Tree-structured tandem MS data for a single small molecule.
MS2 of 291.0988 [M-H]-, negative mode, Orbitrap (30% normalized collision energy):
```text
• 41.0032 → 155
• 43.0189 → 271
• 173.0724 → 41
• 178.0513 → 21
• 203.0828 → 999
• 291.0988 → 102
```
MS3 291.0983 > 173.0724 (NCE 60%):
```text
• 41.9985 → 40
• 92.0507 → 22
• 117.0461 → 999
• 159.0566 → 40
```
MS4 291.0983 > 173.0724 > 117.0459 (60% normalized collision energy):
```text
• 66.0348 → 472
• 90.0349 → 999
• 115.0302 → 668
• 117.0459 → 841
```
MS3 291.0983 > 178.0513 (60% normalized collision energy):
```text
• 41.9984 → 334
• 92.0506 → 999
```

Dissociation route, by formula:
C14H15N2O5- -(C4H6O4)-> C10H9N2O- -(C3H4O)-> C7H5N2-
C14H15N2O5- -(C5H7NO2)-> C9H8NO3-
{"formula": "C14H16N2O5", "smiles": "CC(=O)Nc1ccc(C(=O)N2CCOC(C(=O)O)C2)cc1"}
